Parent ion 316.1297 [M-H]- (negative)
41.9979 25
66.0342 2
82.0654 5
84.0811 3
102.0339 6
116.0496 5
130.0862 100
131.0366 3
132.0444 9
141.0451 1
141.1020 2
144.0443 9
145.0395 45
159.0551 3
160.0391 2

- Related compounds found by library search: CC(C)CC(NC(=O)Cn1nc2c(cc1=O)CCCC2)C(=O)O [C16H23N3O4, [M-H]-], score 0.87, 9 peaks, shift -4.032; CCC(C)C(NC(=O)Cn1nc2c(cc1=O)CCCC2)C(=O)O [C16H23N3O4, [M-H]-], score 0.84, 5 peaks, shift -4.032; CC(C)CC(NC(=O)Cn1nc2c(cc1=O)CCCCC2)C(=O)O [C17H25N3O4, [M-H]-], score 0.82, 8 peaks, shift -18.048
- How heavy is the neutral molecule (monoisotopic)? 317.1376
- Formula: C16H19N3O4
- Identify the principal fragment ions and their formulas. 145.0395 C8H5N2O-; 144.0443 C9H6NO-; 130.0862 C6H12NO2-; 84.0811 C5H10N-; 82.0654 C5H8N-; 41.9979 CNO-
- Equivalents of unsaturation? 9
- What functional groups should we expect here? carboxylic acid, amide, benzene ring
- Please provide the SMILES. CC(C)CC(NC(=O)Cn1ncc2ccccc2c1=O)C(=O)O
- Which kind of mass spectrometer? Orbitrap ID-X
- Energy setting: NCE 60
